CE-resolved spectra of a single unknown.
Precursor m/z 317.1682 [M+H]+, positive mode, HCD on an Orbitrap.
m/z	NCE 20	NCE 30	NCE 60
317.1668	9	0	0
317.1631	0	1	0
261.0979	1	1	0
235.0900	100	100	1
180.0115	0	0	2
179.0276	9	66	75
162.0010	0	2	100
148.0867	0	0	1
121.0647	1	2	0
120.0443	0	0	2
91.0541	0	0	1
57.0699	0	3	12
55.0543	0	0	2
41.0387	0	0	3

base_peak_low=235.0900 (C12H15N2OS+); base_peak_high=162.0010 (C8H4NOS+)
fragments: 235.0900 C12H15N2OS+; 179.0276 C8H7N2OS+; 162.0010 C8H4NOS+; 57.0699 C4H9+
formula: C18H24N2OS
smiles: CCCCSc1nc2ccccc2c(=O)n1C1CCCCC1
